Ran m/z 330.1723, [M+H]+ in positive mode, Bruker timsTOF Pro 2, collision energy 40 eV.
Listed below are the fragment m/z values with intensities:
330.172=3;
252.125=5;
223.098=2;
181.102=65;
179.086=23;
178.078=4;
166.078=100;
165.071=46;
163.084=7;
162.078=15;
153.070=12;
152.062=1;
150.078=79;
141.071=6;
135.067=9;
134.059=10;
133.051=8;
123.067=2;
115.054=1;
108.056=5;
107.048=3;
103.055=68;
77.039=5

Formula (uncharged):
C20H19N5
Putative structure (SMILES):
Cn1cnc2c(NCC(c3ccccc3)c3ccccc3)ncnc21
